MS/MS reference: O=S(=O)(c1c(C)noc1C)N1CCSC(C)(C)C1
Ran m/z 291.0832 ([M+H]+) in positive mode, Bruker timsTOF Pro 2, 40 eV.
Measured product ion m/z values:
70.0654 8
72.0811 21
73.0107 13
84.0810 100
87.0265 20
88.0218 17
97.0523 37
98.0605 21
101.0423 18
102.0373 17
117.9955 29
130.0690 57
132.0837 8
160.0063 37
162.0219 36
231.0795 9
